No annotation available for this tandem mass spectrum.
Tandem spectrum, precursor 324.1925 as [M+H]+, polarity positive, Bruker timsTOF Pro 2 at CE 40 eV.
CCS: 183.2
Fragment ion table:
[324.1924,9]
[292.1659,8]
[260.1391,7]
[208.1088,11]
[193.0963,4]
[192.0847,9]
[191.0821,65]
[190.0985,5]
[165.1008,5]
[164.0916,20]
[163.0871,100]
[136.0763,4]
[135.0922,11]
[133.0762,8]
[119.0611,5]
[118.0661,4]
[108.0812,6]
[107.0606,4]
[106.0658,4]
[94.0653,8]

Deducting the [M+H]+ adduct from the precursor gives 324.1925 - 1.0073 = 323.1852 Da.
23 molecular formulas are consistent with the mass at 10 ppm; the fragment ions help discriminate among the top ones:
C16H25N3O4 +2.2 ppm, 95%
C14H30NO5P -2.9 ppm, 76%
C14H22FN7O -5.5 ppm, 90%
C15H28F2NO2P +8.2 ppm, 77%
Note: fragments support C16H25N3O4 best. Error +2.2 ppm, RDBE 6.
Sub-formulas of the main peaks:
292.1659 C15H22N3O3+, loss of methanol (CH4O)
260.1391 C14H18N3O2+, loss of C2H8O2
208.1088 C10H14N3O2+, loss of C6H12O2
191.0821 C10H11N2O2+, loss of C6H15NO2
190.0985 C10H12N3O+, loss of C6H14O3
163.0871 C9H11N2O+, loss of C7H15NO3
135.0922 C8H11N2+, loss of C8H15NO4
133.0762 C8H9N2+, loss of C8H17NO4
119.0611 C7H7N2+, loss of C9H19NO4
Final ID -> c1ncc(C(=O)NC(CCOC)COC)cc1N1CCOCC1 | C16H25N3O4
Why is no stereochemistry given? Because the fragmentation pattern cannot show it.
